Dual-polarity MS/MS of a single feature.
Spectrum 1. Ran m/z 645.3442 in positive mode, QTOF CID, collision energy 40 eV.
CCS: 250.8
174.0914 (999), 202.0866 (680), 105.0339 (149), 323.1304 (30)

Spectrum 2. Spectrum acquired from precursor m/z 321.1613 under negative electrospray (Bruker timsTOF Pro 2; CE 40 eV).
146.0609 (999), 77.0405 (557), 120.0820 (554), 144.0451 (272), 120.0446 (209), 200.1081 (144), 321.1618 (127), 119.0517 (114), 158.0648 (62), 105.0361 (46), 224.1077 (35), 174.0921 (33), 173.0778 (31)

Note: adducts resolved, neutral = 322.1685 from 645.3442 as [2M+H]+; 322.1686 from 321.1613 as [M-H]-.
1. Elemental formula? C20H22N2O2
2. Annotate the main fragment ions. from the [2M+H]+ precursor, 202.0866 C12H12NO2+; 174.0914 C11H12NO+; 105.0339 C7H5O+
3. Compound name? 1-benzoyl-N-(2-ethylphenyl)pyrrolidine-2-carboxamide
4. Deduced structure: CCc1ccccc1NC(=O)C1CCCN1C(=O)c1ccccc1
